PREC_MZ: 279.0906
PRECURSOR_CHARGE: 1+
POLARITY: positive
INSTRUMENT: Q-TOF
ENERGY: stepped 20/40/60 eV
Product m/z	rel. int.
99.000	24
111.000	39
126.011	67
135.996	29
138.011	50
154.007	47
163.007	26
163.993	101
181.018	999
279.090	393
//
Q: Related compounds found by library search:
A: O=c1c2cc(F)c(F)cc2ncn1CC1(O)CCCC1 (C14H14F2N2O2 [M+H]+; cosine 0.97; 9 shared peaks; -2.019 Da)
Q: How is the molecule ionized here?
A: [M+H]+
Q: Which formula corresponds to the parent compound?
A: C14H15ClN2O2
Q: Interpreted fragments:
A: 181.018 C8H6ClN2O+
Q: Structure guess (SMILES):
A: O=c1c2cc(Cl)ccc2ncn1CC1(O)CCCC1
